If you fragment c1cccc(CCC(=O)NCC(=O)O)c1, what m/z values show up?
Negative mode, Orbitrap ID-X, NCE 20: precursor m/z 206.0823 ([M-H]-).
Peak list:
206.081, 0.38 = C11H12NO3-
162.092, 0.11
74.024, 1.00 = C2H4NO2-
